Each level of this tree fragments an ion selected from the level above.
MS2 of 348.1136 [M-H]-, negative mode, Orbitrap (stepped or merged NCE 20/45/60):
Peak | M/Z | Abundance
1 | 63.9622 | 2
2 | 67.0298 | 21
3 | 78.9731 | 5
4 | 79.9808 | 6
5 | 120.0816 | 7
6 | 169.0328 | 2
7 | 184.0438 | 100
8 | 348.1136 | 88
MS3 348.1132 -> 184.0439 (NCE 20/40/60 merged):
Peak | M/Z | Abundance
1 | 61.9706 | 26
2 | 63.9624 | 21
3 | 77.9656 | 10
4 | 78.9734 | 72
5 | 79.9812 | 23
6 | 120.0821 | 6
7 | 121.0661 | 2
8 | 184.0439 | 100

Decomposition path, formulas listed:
C15H18N5O3S- -(C7H8N4O)-> C8H10NO2S-
formula: C15H19N5O3S
smiles: Cc1ccc(S(=O)(=O)NCc2nnc3n2CCN(C)C3=O)c(C)c1
